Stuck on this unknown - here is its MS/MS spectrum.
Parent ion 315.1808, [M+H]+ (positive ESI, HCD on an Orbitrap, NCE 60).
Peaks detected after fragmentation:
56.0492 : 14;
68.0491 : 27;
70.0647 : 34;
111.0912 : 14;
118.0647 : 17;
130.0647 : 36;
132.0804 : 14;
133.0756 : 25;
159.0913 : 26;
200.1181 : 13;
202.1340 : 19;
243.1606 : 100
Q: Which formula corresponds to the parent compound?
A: C17H22N4O2
Q: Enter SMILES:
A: N1(C(=O)OCC)CCN(c2cc(C)nn2-c2ccccc2)CC1
